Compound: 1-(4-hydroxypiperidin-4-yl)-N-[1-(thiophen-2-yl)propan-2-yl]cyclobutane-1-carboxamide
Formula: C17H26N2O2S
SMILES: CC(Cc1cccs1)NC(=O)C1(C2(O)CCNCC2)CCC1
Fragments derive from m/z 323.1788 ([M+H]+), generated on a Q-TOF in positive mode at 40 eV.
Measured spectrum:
164.108:112 152.108:82 136.113:556 125.043:999 109.102:240 108.082:271 107.086:150 97.011:545 91.055:74 81.071:94 79.055:83
